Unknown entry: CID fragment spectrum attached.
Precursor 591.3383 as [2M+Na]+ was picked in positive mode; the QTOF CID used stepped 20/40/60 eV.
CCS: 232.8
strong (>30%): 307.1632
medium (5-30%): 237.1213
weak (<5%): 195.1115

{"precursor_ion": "C28H48N4NaO8+", "formula": "C14H24N2O4", "groups": "amide; lactam; alcohol; methoxy", "smiles": "O(C)CCN1CCCN(C(=O)CC2(O)CCC2)CC1=O"}
